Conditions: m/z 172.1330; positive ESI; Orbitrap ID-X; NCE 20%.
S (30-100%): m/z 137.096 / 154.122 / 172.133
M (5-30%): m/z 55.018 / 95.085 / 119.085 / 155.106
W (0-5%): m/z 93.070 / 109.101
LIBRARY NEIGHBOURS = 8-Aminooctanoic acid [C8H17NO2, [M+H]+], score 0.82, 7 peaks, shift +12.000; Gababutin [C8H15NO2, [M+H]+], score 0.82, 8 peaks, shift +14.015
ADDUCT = [M+H]+
FORMULA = C9H17NO2
CLASS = Carboxylic acids and derivatives / Amino acids, peptides, and analogues
GROUPS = carboxylic acid; primary amine
SMILES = NCC1(CC(=O)O)CCCCC1
NAME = gabapentin
